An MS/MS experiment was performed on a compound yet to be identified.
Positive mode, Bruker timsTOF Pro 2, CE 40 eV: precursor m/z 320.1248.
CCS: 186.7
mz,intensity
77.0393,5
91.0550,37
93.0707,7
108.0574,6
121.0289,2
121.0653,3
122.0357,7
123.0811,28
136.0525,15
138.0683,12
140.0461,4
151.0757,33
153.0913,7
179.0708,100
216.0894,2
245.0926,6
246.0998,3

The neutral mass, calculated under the [M+H]+ assumption, is 320.1248 - 1.0073 = 319.1175 Da.
Neutral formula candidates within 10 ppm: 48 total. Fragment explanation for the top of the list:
C12H18FN3O6 -1.4 ppm, 100%
C15H17N3O5 +2.2 ppm, 100%
C13H22NO6P -3.0 ppm, 100%
Tie-break: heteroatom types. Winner C15H17N3O5 (+2.2 ppm, RDBE 9); runner-up C12H18FN3O6 needs more element kinds.
Going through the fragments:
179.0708 C10H11O3+, loss of C5H7N3O2
151.0757 C9H11O2+, loss of C6H7N3O3
136.0525 C6H6N3O+, loss of C9H12O4
123.0811 C8H11O+, loss of C7H7N3O4
91.0550 C7H7+, loss of C8H11N3O5
Possible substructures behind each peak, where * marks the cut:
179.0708 *C(=O)c1cc(OC)c(C)c(OC)c1
151.0757 *c1cc(OC)c(C)c(OC)c1
Structure: COc1cc(C(=O)Nc2cnn(CC(=O)O)c2)cc(OC)c1C (C15H17N3O5).
